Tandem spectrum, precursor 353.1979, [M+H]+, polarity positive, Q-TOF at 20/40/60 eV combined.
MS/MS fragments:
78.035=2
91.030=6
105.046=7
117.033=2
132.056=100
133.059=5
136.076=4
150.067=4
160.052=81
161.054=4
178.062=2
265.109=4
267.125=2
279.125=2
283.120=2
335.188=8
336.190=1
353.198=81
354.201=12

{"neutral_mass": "352.1899", "formula": "C20H24N4O2", "fragments": "335.188 C20H23N4O+; 160.052 C8H6N3O+; 132.056 C7H6N3+", "smiles": "COc1ccc(N(CCC(C)C)C(=O)c2ccnc3c2ncn3C)cc1", "name": "N-(4-methoxyphenyl)-3-methyl-N-(3-methylbutyl)-3H-imidazo[4,5-b]pyridine-7-carboxamide"}
